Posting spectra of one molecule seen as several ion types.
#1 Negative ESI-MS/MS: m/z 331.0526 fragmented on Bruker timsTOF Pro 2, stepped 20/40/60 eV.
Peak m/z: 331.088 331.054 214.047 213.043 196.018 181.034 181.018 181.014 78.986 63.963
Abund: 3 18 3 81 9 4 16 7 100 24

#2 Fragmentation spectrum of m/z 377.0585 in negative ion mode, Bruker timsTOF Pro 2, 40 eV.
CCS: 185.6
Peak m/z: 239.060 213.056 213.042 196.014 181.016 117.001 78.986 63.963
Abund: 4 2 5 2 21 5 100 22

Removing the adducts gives 332.0599 from 331.0526 as [M-H]-; 332.0603 from 377.0585 as [M+HCOO]-.
FORMULA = C13H17ClN2O4S
FRAGMENTS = from the [M-H]- precursor, 213.043 C9H10ClN2O2-; 196.018 C9H7ClNO2-; 181.018 C8H6ClN2O-; 78.986 CH3O2S-; 63.963 O2S-
NAME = 1-[(5-chloro-2-methoxyphenyl)methyl]-3-(1,1-dioxo-1lambda6-thiolan-3-yl)urea
SMILES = c1(CNC(=O)NC2CCS(=O)(=O)C2)cc(Cl)ccc1OC
